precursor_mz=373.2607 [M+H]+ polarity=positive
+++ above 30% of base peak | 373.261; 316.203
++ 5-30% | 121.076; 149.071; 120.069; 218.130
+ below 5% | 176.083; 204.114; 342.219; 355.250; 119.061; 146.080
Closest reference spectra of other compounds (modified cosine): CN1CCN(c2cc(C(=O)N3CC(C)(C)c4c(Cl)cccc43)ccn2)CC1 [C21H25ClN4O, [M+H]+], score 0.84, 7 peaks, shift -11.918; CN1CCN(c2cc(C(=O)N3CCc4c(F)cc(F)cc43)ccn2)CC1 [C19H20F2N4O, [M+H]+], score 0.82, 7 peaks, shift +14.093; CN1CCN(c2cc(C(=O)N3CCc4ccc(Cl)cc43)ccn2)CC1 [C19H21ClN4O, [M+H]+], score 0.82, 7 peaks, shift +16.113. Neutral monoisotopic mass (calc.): 372.2525. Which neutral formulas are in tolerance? C21H32N4O2 (+2.4 ppm), C11H30F2N10O2 (+3.5 ppm), C16H32F4N4O (+5.9 ppm); 24 CHNOPSFCl formulas within 10 ppm. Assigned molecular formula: C21H32N4O2. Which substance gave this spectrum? 7,7-dimethyl-9-[2-(4-methylpiperazin-1-yl)pyridine-4-carbonyl]-6-oxa-9-azaspiro[4.5]decane. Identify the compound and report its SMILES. CN1CCN(c2cc(C(=O)N3CC(C)(C)OC4(CCCC4)C3)ccn2)CC1. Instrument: Bruker timsTOF Pro 2. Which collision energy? 20/40/60 eV combined. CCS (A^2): 201.5.
